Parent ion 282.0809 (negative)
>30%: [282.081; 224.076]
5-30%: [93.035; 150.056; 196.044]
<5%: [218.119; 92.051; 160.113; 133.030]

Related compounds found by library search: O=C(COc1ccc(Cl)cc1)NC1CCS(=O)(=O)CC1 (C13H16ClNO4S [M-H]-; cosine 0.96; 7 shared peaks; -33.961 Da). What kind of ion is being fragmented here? [M-H]-. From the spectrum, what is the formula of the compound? C13H17NO4S. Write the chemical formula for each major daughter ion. 224.076 C11H14NO2S-; 218.119 C13H16NO2-; 150.056 C8H8NO2-; 93.035 C6H5O-. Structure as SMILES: O=C(COc1ccccc1)NC1CCS(=O)(=O)CC1. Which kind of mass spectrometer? Bruker timsTOF Pro 2. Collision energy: 20 eV. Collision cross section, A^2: 163.9.
